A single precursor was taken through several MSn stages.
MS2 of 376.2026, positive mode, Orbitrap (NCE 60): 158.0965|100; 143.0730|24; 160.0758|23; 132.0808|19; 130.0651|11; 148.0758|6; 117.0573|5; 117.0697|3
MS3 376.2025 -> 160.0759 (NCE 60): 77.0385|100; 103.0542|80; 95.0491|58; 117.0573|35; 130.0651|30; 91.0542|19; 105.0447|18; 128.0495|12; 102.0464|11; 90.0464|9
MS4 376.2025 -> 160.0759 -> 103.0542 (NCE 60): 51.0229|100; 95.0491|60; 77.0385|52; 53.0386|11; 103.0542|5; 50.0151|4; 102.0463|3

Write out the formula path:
C23H26N3O2+ -(C13H16N2O)-> C10H10NO+ -(C2H3NO)-> C8H7+
{"adduct": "[M+H]+", "formula": "C23H25N3O2", "smiles": "COc1cccc2ccn(CCC(=O)NCCc3cn(C)c4ccccc34)c12", "name": "3-(7-methoxy-1H-indol-1-yl)-N-[2-(1-methyl-1H-indol-3-yl)ethyl]propanamide"}
